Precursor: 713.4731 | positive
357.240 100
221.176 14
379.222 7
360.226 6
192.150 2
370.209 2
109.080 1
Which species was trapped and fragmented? [2M+H]+. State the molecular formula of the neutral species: C19H28N6O. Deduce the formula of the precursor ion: C38H57N12O2+. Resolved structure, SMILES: Cc1c(CC(=O)N2CC(c3nc(C(C)C)n[nH]3)C(C3CC3)C2)cnn1C. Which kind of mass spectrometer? Bruker timsTOF Pro 2. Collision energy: 20/40/60 eV combined. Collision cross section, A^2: 268.7.
